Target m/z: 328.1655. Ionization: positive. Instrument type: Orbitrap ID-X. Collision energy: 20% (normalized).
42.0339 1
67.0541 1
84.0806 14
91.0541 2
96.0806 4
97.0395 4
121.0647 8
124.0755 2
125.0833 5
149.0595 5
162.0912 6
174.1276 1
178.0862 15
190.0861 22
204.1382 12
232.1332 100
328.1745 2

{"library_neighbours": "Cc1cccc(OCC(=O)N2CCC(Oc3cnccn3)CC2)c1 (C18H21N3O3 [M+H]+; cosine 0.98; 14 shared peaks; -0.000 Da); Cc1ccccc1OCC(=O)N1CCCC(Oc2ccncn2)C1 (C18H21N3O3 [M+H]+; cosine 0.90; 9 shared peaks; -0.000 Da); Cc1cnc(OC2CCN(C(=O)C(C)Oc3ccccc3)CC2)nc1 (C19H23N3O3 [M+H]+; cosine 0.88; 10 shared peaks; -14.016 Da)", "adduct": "[M+H]+", "formula": "C18H21N3O3", "fragments": "232.1332 C14H18NO2+; 190.0861 C11H12NO2+; 178.0862 C10H12NO2+", "smiles": "Cc1ccccc1OCC(=O)N1CCC(Oc2cccnn2)CC1"}
